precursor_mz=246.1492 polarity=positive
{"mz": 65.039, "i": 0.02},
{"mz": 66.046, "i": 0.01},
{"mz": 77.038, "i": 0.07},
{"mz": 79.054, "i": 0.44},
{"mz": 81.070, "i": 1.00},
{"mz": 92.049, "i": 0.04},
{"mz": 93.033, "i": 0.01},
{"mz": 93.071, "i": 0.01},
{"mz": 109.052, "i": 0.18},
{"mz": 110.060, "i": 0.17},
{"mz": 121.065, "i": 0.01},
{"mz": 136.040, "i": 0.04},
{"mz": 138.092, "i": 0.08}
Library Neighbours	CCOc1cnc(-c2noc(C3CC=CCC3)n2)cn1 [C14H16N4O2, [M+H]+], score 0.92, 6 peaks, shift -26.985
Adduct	[M+H]+
Neutral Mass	245.1416
Candidate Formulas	C8H19N7S (-1.4 ppm), C15H19NO2 (+1.4 ppm), C10H19F4NO (+6.7 ppm); 6 CHNOPSFCl formulas within 10 ppm
Formula	C15H19NO2
Precursor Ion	C15H20NO2+
Fragments	109.052 C6H7NO+; 81.070 C6H9+; 79.054 C6H7+
Smiles	c1ccc(OCC)c(NC(=O)C2CC=CCC2)c1
Instrument	Bruker timsTOF Pro 2
Collision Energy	40 eV
Ccs	155.1
